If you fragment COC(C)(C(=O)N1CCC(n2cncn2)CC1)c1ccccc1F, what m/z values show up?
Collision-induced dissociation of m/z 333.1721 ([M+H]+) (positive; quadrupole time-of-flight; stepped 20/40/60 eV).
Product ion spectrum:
strong (>30%): 153.0710 [C9H10FO+] 232.1125 301.1498 [C16H18FN4O+] 101.0396 121.0457 [C8H6F+]
medium (5-30%): 109.0449 [C7H6F+] 114.0925 [C6H12NO+] 204.1223 121.0497 [C5H5N4+] 123.0612 [C8H8F+] 333.1723 [C17H22FN4O2+] 77.0392 103.0619 273.1540 [C15H18FN4+] 82.0649 [C5H8N+] 114.1017 273.1437 184.1156 [C10H15FNO+]
